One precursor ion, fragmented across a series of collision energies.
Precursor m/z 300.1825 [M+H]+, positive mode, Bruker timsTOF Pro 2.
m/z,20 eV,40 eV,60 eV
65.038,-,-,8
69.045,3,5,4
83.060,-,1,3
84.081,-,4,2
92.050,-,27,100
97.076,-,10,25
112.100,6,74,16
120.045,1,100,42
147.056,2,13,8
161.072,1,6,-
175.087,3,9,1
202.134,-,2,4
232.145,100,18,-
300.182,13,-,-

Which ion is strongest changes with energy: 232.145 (C13H18N3O+) at the low end, 92.050 (C6H6N+) at the high end.
{"fragments": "232.145 C13H18N3O+; 147.056 C8H7N2O+; 120.045 C7H6NO+; 112.100 C6H12N2+; 97.076 C5H9N2+; 92.050 C6H6N+", "formula": "C16H21N5O", "name": "1-ethyl-2-(1H-imidazol-2-yl)-4-(6-methylpyridine-3-carbonyl)piperazine", "smiles": "Cc1ccc(C(=O)N2CCN(CC)C(c3ncc[nH]3)C2)cn1"}
